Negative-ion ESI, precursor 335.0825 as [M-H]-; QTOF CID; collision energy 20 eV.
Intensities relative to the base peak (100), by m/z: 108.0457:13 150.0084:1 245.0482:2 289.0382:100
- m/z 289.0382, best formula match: C14H10ClN2O3-
- Observed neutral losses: C2H6O (ethanol) to 289.0382
- What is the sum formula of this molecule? C16H17ClN2O4
- Rings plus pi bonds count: 9
- Translate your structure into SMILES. CCOC(=O)C(NC(=O)c1oc(C)nc1C)c1ccc(Cl)cc1
